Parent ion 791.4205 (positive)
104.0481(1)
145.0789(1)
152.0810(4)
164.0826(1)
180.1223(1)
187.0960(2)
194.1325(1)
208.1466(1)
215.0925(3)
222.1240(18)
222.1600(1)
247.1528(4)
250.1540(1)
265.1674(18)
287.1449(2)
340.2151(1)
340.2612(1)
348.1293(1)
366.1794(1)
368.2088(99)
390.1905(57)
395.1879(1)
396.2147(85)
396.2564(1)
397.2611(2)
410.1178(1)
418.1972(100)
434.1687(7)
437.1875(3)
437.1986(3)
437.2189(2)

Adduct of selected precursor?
[2M+H]+
Neutral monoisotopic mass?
395.2070
Anyone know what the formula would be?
C20H25N7O2
Structure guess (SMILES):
N1(C(=O)C(C)n2nnc(-c3ccccc3)n2)CCC(c2noc(C(C)C)n2)CC1
Which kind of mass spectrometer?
Bruker timsTOF Pro 2
Collision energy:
20/40/60 eV combined
Collision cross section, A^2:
278.5
